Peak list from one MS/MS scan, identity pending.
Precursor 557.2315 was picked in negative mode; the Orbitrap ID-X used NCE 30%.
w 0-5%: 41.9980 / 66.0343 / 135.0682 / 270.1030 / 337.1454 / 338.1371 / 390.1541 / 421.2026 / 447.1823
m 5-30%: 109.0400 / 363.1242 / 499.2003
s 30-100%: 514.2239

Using [M-H]-, the arithmetic 557.2315 + 1.0073 gives 558.2388 Da for M.
For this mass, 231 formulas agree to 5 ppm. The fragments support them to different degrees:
C26H36ClN8O2P +0.1 ppm, 99%
C23H39N6O6PS -0.3 ppm, 100%
C30H31FN6O4 -0.5 ppm, 100%
C22H35FN8O6S +0.6 ppm, 99%
Result: C30H31FN6O4 (-0.5 ppm, RDBE 18). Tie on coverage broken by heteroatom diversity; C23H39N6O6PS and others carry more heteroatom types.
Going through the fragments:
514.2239 C29H29FN5O3-, loss of isocyanic acid (CHNO)
109.0400 C5H5N2O-, loss of C25H25FN4O3
66.0343 C4H4N-, loss of C26H26FN5O4
41.9980 CNO-, loss of C29H30FN5O3; cyanate
Substructures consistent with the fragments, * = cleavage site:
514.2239 *C1(C)CN(C(=O)c2ccc[nH]2)Cc2c(C(=O)Nc3cc(C)c(OC)c(C)c3)nn(Cc3ccc(F)cc3)c21
109.0400 *N(*)C(=O)c1ccc[nH]1
66.0343 *c1ccc[nH]1
So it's COc1c(C)cc(NC(=O)c2nn(Cc3ccc(F)cc3)c3c2CN(C(=O)c2ccc[nH]2)CC3(C)C(N)=O)cc1C, which fits C30H31FN6O4.
